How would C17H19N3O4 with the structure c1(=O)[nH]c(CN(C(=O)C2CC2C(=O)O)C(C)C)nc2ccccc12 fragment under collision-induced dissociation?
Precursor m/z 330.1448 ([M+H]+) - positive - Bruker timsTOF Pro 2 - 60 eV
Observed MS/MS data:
-----
mz=77.0387 | relInt=4 | ann=C6H5+
mz=85.0291 | relInt=3 | ann=C4H5O2+
mz=92.0497 | relInt=3 | ann=C6H6N+
mz=102.0341 | relInt=9
mz=104.0501 | relInt=5 | ann=C7H6N+
mz=113.0237 | relInt=11 | ann=C5H5O3+
mz=120.0447 | relInt=9 | ann=C7H6NO+
mz=129.0449 | relInt=24 | ann=C8H5N2+
mz=130.0308 | relInt=27
mz=132.0444 | relInt=25 | ann=C8H6NO+
mz=147.0554 | relInt=100 | ann=C8H7N2O+
mz=159.0554 | relInt=8 | ann=C9H7N2O+
-----
Ion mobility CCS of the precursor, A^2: 173.9
